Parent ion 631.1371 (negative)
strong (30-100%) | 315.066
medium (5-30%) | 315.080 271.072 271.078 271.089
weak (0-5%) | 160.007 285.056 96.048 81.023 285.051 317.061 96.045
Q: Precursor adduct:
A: [2M-H]-
Q: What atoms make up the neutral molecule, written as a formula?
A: C12H16N2O6S
Q: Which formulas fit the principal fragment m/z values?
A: 160.007 C5H6NO3S-
Q: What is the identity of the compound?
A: 3-methyl-1-[5-(methylsulfamoyl)furan-2-carbonyl]pyrrolidine-3-carboxylic acid
Q: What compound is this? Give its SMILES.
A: CNS(=O)(=O)c1ccc(C(=O)N2CCC(C)(C(=O)O)C2)o1
Q: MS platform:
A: Bruker timsTOF Pro 2
Q: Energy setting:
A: 40 eV
Q: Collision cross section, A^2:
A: 224.7
